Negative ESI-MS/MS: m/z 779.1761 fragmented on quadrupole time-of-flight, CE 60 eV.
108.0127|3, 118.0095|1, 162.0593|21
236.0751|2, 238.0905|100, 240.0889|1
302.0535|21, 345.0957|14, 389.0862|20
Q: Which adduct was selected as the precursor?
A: [2M-H]-
Q: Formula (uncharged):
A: C15H22N2O6S2
Q: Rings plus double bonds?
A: 6
Q: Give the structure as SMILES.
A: Cc1cc(S(=O)(=O)N2CCCC(S(=O)(=O)N(C)C)C2)ccc1C(=O)O
